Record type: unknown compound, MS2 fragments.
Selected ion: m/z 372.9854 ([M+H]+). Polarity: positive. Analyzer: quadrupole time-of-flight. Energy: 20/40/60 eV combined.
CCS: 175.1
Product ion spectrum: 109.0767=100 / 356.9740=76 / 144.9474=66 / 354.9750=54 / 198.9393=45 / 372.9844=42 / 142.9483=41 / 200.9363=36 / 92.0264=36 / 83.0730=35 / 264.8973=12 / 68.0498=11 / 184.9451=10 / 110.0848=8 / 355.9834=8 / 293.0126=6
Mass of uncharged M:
371.9779
Which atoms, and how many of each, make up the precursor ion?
C13H14BrN2O4S+
Peak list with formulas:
355.9834 C13H13BrN2O3S+; 354.9750 C13H12BrN2O3S+; 198.9393 C7H4BrO2+; 110.0848 C6H10N2+; 109.0767 C6H9N2+; 92.0264 C6H4O+; 83.0730 C5H9N+; 68.0498 C4H6N+
Assign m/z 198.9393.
C7H4BrO2+
Neutral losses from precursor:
H2O (water) to 354.9750
Molecular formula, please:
C13H13BrN2O4S
Identify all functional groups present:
carboxylic acid; nitrile; sulfonamide; benzene ring; piperidine; aryl bromide
Molecular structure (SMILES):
N#CC1CCN(S(=O)(=O)c2ccc(C(=O)O)c(Br)c2)CC1
